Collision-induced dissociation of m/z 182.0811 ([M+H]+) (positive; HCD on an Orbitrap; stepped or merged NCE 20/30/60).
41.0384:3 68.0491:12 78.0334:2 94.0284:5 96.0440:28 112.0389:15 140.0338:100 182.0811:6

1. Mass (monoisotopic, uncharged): 181.0739
2. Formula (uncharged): C9H11NO3
3. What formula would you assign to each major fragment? 140.0338 C6H6NO3+; 112.0389 C5H6NO2+; 96.0440 C5H6NO+; 94.0284 C5H4NO+; 68.0491 C4H6N+
4. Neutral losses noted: C3H6 (propene) to 140.0338
5. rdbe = 5
6. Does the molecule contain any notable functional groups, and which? carboxylic acid; pyridine
7. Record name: 5-Isopropoxynicotinic acid
8. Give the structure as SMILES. CC(C)Oc1cncc(C(=O)O)c1
